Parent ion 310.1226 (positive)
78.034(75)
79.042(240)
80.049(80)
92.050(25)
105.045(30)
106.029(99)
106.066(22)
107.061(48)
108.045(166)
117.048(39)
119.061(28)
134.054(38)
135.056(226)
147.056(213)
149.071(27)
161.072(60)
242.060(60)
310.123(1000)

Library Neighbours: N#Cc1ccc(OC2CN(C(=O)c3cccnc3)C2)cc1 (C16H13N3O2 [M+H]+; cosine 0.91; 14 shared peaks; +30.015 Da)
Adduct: [M+H]+
Neutral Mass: 309.1147
Formula: C14H19N3O3S
Precursor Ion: C14H20N3O3S+
Smiles: O=C(c1cccnc1)N1CC(S(=O)(=O)NC2CCCC2)C1
Instrument: Bruker timsTOF Pro 2
Collision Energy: stepped 20/40/60 eV
Ccs: 179.0
